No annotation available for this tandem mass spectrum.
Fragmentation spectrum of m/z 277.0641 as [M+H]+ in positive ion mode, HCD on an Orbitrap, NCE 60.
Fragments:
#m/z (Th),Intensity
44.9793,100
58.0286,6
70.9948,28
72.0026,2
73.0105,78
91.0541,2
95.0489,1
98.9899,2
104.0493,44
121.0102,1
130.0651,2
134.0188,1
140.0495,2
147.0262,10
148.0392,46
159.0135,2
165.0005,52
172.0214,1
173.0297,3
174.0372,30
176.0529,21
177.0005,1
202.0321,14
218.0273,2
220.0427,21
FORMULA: C13H12N2O3S
SMILES: CNC(=O)c1sc(-c2cccc(C(=O)O)c2)nc1C
